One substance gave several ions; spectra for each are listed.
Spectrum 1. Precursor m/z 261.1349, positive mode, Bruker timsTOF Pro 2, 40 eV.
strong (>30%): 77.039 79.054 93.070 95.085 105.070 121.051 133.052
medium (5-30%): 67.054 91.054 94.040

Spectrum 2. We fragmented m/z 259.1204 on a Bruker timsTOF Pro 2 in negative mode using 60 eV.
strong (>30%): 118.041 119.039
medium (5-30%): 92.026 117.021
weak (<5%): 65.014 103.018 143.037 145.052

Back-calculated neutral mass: 260.1276 from 261.1349 as [M+H]+; 260.1277 from 259.1204 as [M-H]-.
{"formula": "C13H16N4O2", "fragments": "from the [M+H]+ precursor, 133.052 C6H5N4+, 121.051 C5H5N4+, 105.070 C8H9+, 79.054 C6H7+, 77.039 C6H5+", "smiles": "N#Cc1cnc(NC2CC(O)C23CCOCC3)cn1"}
